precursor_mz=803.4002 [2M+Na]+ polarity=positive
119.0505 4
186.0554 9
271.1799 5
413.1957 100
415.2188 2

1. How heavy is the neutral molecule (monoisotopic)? 390.2056
2. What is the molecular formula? C23H26N4O2
3. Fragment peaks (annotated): 413.1957 C23H26N4NaO2+; 271.1799 C17H23N2O+; 119.0505 C8H7O+
4. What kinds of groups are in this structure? amide, nitrile, benzene ring, pyridine, piperidine
5. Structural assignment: Cc1cccc(C(=O)N2CCC(C3OCCC3Nc3ccc(C#N)cn3)CC2)c1
6. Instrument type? Bruker timsTOF Pro 2
7. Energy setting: 60 eV
8. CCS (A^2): 284.9
